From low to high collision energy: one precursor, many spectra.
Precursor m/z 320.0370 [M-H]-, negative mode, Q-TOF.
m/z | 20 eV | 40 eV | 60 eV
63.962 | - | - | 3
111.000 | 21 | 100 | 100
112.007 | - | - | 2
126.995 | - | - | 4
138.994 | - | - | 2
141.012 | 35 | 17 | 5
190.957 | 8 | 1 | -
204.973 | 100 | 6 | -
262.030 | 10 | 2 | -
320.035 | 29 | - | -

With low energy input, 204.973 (C7H6ClO3S-) is the prominent product ion; with high energy input, 111.000 (C6H4Cl-) is.
- Formula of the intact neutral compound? C12H16ClNO5S
- Which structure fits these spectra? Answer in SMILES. CCCN(CC(=O)O)S(=O)(=O)c1cc(Cl)ccc1OC
